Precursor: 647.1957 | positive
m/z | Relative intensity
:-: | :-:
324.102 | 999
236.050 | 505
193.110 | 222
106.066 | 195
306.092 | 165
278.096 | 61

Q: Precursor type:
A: [2M+H]+
Q: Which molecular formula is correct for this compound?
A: C14H17N3O4S
Q: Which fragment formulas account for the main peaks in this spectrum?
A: 106.066 C7H8N+
Q: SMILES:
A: c1cc(NS(=O)(=O)c2c[nH]cn2)ccc1CC(CC)C(=O)O
Q: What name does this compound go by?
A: 2-{[4-(1H-imidazole-4-sulfonamido)phenyl]methyl}butanoic acid
Q: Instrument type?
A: Bruker timsTOF Pro 2
Q: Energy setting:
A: stepped 20/40/60 eV
Q: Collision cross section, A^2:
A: 234.4
